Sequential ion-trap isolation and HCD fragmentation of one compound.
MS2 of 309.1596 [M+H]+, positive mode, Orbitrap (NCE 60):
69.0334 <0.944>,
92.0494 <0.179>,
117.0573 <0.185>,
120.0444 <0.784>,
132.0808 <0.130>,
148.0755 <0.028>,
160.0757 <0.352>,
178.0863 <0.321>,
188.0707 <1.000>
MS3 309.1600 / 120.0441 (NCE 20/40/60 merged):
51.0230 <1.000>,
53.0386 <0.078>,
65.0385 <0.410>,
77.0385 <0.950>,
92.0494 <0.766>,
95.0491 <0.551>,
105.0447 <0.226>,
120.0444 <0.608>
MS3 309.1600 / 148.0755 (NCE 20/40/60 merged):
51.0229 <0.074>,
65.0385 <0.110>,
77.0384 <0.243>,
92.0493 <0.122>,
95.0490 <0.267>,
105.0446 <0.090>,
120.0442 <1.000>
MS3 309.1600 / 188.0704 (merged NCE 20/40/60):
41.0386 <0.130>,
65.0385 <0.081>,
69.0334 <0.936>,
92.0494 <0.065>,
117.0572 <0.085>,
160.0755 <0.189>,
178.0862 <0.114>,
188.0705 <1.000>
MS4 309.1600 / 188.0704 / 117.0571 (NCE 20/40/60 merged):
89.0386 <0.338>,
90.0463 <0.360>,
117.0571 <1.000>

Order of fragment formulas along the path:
C19H21N2O2+, minus C12H15NO gives C7H6NO+
C19H21N2O2+, minus C10H11NO gives C9H10NO+
C19H21N2O2+, minus C8H11N gives C11H10NO2+, minus C3H3O2 gives C8H7N+
Question: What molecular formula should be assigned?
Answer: C19H20N2O2
Question: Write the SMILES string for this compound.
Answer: CCN(C(=O)c1cccc(NC(=O)C2CC2)c1)c1ccccc1
